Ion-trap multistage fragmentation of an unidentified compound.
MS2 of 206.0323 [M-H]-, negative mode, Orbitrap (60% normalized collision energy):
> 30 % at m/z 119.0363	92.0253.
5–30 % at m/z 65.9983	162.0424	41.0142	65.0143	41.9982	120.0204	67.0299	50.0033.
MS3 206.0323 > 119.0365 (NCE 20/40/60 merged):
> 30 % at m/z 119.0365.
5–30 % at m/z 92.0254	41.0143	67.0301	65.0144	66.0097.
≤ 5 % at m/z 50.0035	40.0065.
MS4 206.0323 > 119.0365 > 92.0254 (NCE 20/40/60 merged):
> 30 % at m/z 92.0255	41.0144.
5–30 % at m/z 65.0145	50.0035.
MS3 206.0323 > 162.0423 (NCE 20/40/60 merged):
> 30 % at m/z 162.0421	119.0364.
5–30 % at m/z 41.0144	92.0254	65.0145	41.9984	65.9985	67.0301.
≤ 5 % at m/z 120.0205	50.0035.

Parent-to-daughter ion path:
C7H4N5O3- -(C2HNO3)-> C5H3N4- -(CHN)-> C4H2N3-
C7H4N5O3- -(CO2)-> C6H4N5O-
formula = C7H5N5O3
np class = Alkaloids; Pseudoalkaloids
name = pterin-6-carboxylic acid
smiles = Nc1nc(=O)c2nc(C(=O)O)cnc2[nH]1
reported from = Capsicum annuum
